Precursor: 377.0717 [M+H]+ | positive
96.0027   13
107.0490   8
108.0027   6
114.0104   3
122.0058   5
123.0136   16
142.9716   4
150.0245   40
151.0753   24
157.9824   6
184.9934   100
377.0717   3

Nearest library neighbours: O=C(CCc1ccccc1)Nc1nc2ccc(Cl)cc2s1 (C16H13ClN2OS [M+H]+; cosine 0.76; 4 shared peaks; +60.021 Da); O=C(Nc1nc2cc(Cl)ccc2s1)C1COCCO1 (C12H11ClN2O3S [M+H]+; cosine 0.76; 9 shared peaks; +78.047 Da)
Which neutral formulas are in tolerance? C16H10F6N2O2 (-0.6 ppm), C18H17ClN2O3S (-1.1 ppm), C8H17F4N2O8P (-3.8 ppm), C13H19F3O5S2 (+4.8 ppm); 89 CHNOPSFCl formulas within 5 ppm
State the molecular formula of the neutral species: C18H17ClN2O3S
Fragmentation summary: 184.9934 C7H6ClN2S+; 151.0753 C9H11O2+; 150.0245 C7H6N2S+; 107.0490 C7H7O+
Calc. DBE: 11
What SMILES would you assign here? COc1ccc(CCC(=O)Nc2nc3ccc(Cl)cc3s2)cc1OC
Which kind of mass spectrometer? Orbitrap ID-X, MSn scans merged into one pseudo-MS2
CE: NCE 20/30/40/60 merged
